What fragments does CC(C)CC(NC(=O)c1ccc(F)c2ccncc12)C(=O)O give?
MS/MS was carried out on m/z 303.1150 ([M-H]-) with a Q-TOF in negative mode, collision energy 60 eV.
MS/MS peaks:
strong (>30%): 120.0259 100.0195 146.0409 [C9H5FN-]
medium (5-30%): 126.0363 200.0400 [C11H5FN2O-]
Collision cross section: 174.8
